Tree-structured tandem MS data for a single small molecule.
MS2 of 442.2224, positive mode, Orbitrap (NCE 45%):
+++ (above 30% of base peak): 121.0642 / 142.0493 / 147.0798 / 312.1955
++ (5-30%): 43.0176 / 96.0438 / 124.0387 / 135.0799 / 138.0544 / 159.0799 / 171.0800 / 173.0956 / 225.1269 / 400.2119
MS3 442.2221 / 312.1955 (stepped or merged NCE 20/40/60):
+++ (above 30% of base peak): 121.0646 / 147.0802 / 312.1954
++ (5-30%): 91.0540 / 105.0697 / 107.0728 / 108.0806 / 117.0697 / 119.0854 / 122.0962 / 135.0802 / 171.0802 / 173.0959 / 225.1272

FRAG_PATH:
C25H32NO6+, minus C5H6O4 gives C20H26NO2+
Question: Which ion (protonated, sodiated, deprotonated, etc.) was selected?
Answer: [M+H]+
Question: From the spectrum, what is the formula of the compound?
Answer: C25H31NO6
Question: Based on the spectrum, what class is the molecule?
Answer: Steroids and steroid derivatives / Pregnane steroids
Question: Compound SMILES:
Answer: CC(=O)OCC(=O)C12N=C(C)OC1CC1C3CCC4=CC(=O)C=CC4(C)C3C(O)CC12C
Question: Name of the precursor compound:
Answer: Deflazacort
